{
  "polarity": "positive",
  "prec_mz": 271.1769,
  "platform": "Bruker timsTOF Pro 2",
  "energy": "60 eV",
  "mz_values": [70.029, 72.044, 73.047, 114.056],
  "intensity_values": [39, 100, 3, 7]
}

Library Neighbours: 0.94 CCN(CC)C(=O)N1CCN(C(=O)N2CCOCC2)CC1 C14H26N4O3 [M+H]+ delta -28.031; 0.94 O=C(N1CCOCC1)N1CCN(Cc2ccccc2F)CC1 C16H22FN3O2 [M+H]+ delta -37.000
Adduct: [M+H]+
Neutral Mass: 270.1692
Candidate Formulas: C12H22N4O3 (+1.6 ppm), C9H23FN4O4 (-2.6 ppm), C7H23ClN8O (+4.8 ppm), C12H22F4N2 (-8.5 ppm); 7 CHNOPSFCl formulas within 10 ppm
Formula: C12H22N4O3
Fragments: 114.056 C5H8NO2+; 72.044 C3H6NO+; 70.029 C3H4NO+
Name: N,N-dimethyl-4-(morpholine-4-carbonyl)piperazine-1-carboxamide
Smiles: CN(C)C(=O)N1CCN(C(=O)N2CCOCC2)CC1
